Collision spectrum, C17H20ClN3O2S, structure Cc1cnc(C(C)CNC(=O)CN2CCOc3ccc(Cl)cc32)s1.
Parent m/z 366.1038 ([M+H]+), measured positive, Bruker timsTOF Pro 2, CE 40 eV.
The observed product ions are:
m/z 140.0536 0.187 "C7H10NS+", 154.0063 0.060, 182.0373 1.000 "C9H9ClNO+"
